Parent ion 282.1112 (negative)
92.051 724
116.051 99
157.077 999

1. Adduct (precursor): [M-H]-
2. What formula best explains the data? C13H13N7O
3. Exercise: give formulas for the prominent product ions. 157.077 C10H9N2-
4. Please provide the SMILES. Cc1cc(C(=O)NCc2nnn[nH]2)nn1-c1ccccc1
5. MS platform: Bruker timsTOF Pro 2
6. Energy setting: 40 eV
7. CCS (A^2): 180.3
